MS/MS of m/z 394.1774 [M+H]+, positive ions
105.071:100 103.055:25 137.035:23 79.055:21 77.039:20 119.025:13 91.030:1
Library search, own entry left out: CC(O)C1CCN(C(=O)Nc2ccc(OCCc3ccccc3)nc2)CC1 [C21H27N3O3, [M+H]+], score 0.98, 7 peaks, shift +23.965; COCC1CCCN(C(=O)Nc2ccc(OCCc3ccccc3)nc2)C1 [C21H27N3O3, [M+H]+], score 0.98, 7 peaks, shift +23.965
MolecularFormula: C22H23N3O4
Any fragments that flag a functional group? 77.039 = phenyl
Functional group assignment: urea; benzene ring; pyridine; morpholine; furan
Structure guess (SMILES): O=C(Nc1ccc(OCCc2ccccc2)nc1)N1CCOC(c2ccco2)C1
Which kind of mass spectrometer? Bruker timsTOF Pro 2
Which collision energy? 60 eV
CCS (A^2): 197.4
